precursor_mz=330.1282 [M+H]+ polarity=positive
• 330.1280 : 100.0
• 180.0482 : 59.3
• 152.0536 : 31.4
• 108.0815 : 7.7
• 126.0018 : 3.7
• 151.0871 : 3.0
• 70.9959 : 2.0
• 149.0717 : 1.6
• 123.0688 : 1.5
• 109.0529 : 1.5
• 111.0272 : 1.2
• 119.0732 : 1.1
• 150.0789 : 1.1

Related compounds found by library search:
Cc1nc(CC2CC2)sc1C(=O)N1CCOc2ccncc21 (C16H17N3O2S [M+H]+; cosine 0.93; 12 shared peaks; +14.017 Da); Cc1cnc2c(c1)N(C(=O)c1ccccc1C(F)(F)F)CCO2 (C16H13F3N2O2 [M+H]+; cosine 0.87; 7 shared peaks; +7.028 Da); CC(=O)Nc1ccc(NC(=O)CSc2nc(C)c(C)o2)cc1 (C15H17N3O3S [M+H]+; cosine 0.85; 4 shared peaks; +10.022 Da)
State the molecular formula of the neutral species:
C17H19N3O2S
Report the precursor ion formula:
C17H20N3O2S+
Fragmentation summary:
180.0482 C9H10NOS+, 152.0536 C8H10NS+, 108.0815 C7H10N+
Rings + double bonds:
10
Predicted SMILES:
Cc1cnc2c(c1)N(C(=O)c1sc(CC3CC3)nc1C)CCO2
Which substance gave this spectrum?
2-(cyclopropylmethyl)-4-methyl-5-{7-methyl-1H,2H,3H-pyrido[2,3-b][1,4]oxazine-1-carbonyl}-1,3-thiazole
Instrument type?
Bruker timsTOF Pro 2
CE:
20/40/60 eV combined
Collision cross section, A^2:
182.7
